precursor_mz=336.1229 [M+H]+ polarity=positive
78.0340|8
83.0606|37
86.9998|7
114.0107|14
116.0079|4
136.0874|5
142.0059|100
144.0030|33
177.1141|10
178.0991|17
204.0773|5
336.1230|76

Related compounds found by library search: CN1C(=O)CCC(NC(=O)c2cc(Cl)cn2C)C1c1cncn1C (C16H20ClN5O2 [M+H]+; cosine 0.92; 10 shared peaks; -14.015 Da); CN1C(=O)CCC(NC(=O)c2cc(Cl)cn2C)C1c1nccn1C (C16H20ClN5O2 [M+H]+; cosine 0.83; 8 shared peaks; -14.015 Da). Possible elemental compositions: C20H17NO4 (-0.4 ppm), C7H20Cl2FN9O (+1.3 ppm), C15H18ClN5O2 (+2.2 ppm), C17H18FNO5 (-3.8 ppm); 68 CHNOPSFCl formulas within 10 ppm. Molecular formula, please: C15H18ClN5O2. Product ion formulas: 204.0773 C10H10N3O2+; 177.1141 C9H13N4+; 142.0059 C6H5ClNO+; 136.0874 C7H10N3+; 114.0107 C5H5ClN+; 83.0606 C4H7N2+; 78.0340 C5H4N+. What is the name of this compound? 4-chloro-1-methyl-N-[(2R,3R)-2-(1-methyl-1H-imidazol-5-yl)-6-oxopiperidin-3-yl]-1H-pyrrole-2-carboxamide. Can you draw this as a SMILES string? Cn1cc(Cl)cc1C(=O)NC1CCC(=O)NC1c1cncn1C. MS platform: Bruker timsTOF Pro 2. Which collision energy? stepped 20/40/60 eV. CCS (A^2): 183.9.
